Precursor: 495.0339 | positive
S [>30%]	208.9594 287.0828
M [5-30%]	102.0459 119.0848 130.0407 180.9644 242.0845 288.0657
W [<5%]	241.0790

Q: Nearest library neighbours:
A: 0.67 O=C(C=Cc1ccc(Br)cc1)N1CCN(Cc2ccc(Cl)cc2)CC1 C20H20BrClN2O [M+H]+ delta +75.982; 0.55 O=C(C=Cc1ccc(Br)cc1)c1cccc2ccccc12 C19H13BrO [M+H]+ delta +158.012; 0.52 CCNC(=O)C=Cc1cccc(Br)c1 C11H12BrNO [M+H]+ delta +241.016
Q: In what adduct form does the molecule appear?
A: [M+H]+
Q: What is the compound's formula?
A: C24H16BrFN2O4
Q: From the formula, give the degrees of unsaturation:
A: 17
Q: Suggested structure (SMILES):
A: O=C(O)Cc1ccc2oc(-c3ccc(NC(=O)C=Cc4ccc(Br)cc4)c(F)c3)nc2c1
Q: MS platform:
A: Orbitrap ID-X
Q: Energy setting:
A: NCE 60
